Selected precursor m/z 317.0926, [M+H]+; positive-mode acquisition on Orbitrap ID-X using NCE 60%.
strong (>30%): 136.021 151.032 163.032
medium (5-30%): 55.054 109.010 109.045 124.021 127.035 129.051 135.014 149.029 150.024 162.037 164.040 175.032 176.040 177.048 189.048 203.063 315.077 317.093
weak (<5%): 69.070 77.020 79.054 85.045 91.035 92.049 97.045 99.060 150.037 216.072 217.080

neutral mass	316.0857
formula	C14H15F3N2OS
fragments	203.063 C11H11N2S+; 175.032 C9H7N2S+; 164.040 C8H8N2S+; 163.032 C8H7N2S+; 162.037 C9H8NS+; 151.032 C7H7N2S+; 150.024 C7H6N2S+; 136.021 C7H6NS+
smiles	OC(C1CCN(c2nc3ccccc3s2)CC1)C(F)(F)F
